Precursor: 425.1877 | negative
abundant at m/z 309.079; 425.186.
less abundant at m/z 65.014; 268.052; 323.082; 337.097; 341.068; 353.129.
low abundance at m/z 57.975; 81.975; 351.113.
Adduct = [M-H]-
Formula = C20H26N8OS
Fragments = 353.129 C16H17N8S-; 323.082 C14H11N8S-
Class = Organoheterocyclic compounds / Imidazopyrazines
Smiles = CCN(Cc1cc(Nc2nc(C)cn3c(-c4cn[nH]c4)cnc23)sn1)C(C)(C)CO
Instrument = Orbitrap ID-X
Collision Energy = merged NCE 20/45/60
